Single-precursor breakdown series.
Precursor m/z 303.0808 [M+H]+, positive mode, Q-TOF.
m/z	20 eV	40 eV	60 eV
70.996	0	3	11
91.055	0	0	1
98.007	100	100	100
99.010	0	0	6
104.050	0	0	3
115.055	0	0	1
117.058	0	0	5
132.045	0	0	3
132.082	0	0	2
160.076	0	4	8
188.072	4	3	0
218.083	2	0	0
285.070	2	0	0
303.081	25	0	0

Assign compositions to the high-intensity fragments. 98.007 C4H4NS+. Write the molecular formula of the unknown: C15H14N2O3S. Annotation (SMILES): O=C(OCc1cncs1)c1cccc(N2CCCC2=O)c1.
